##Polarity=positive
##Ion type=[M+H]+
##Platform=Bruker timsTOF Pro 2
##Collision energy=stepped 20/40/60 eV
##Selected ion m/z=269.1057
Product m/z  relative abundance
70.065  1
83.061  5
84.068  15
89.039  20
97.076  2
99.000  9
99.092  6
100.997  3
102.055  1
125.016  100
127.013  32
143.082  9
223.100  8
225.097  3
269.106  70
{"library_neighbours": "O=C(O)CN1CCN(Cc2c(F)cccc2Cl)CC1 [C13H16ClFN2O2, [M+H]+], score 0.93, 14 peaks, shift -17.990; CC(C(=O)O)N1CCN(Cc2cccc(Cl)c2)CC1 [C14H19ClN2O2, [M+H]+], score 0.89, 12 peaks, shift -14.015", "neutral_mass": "268.0979", "formula": "C13H17ClN2O2", "fragments": "223.100 C12H16ClN2+; 143.082 C6H11N2O2+; 125.016 C7H6Cl+; 99.092 C5H11N2+; 89.039 C7H5+; 84.068 C4H8N2+; 83.061 C4H7N2+", "smiles": "O=C(O)CN1CCN(Cc2cccc(Cl)c2)CC1", "name": "2-{4-[(3-chlorophenyl)methyl]piperazin-1-yl}acetic acid"}
